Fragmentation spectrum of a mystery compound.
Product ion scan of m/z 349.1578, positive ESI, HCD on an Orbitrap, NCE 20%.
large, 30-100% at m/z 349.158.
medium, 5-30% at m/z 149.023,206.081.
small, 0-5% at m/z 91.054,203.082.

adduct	[M+H]+
formula	C18H24N2O3S
smiles	C1CN(C2CCSCC2)CCCN1C(=O)c1ccc2c(c1)OCO2
